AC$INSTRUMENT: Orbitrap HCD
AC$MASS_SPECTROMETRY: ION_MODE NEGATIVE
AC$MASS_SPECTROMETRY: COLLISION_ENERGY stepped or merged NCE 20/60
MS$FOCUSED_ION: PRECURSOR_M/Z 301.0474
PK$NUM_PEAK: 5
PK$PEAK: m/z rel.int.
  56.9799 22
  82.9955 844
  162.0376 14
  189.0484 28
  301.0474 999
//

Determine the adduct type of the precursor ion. [M-H]-
Neutral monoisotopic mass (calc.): 302.0548
Elemental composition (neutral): C15H14N2OS2
What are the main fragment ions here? 82.9955 C4H3S-
SMILES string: N#Cc1c(NC(=O)c2cccs2)sc2c1CCCCC2
